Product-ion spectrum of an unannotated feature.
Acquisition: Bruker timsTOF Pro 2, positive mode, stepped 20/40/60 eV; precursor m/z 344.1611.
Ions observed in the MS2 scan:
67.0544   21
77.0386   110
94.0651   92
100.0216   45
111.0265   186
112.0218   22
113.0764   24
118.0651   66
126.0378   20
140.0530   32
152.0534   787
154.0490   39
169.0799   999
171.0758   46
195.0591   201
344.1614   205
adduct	[M+H]+
neutral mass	343.1530
precursor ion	C16H24F2N3OS+
fragments	195.0591 C9H11N2OS+, 169.0799 C8H13N2S+, 152.0534 C8H10NS+
formula	C16H23F2N3OS
rdbe	6
groups	urea, pyrrolidine, thiazole
smiles	Cc1nc(C2CCCN2C(=O)NCC2CCC(F)(F)CC2)cs1
